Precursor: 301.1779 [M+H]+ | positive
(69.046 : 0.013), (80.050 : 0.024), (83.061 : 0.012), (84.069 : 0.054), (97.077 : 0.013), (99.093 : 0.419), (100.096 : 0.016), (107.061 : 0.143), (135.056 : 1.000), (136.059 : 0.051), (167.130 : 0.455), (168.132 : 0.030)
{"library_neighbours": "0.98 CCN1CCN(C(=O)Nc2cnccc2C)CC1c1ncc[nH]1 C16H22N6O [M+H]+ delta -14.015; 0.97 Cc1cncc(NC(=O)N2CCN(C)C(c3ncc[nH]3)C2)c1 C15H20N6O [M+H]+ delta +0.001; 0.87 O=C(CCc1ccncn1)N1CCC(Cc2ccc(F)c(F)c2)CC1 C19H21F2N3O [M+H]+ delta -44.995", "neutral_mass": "300.1699", "formula": "C15H20N6O", "smiles": "Cc1ccncc1NC(=O)N1CCN(C)C(c2ncc[nH]2)C1", "instrument": "Bruker timsTOF Pro 2", "collision_energy": "20/40/60 eV combined", "ccs": "168.7"}
